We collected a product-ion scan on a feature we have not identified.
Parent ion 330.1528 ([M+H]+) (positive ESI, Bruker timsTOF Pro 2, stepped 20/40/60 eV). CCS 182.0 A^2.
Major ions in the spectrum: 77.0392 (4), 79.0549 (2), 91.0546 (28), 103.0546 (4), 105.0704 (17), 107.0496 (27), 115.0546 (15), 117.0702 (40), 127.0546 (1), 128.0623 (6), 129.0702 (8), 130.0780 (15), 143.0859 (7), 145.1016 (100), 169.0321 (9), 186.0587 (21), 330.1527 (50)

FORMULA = C19H23NO2S
GROUPS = secondary amine; benzene ring
SMILES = c12ccccc1CCC(NCc1ccc(S(C)(=O)=O)cc1)CC2
